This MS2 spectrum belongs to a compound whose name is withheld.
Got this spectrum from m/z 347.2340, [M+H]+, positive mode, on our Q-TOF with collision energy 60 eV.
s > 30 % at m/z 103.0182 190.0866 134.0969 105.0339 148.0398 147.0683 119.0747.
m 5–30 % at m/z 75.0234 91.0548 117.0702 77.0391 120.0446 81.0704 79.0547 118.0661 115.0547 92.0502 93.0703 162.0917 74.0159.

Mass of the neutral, [M+H]+ basis: 347.2340 - 1.0073 = 346.2267 Da
19 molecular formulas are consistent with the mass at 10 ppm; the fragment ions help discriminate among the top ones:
C13H30N8OS +1.1 ppm, 46%
C20H30N2O3 +3.1 ppm, 94%
C25H30O -8.5 ppm, 48%
C25H30O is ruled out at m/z 190.0866, a fragment that C20H30N2O3 explains as C11H12NO2+.
Highest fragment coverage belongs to C20H30N2O3, which deviates by +3.1 ppm and has RDBE 7.
MS2 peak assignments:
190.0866 C11H12NO2+, loss of C9H19NO
148.0398 C8H6NO2+, loss of C12H25NO
134.0969 C9H12N+, loss of C11H19NO3
105.0339 C7H5O+, loss of C13H26N2O2; benzoyl
103.0182 C7H3O+, loss of C13H28N2O2
Product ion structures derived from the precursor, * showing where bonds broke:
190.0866 *C(=O)c1ccc(C(=O)NC(C)C)cc1
Verdict: CC(C)NC(=O)c1ccc(C(=O)NCC2CCOC2C(C)(C)C)cc1 (formula C20H30N2O3).
The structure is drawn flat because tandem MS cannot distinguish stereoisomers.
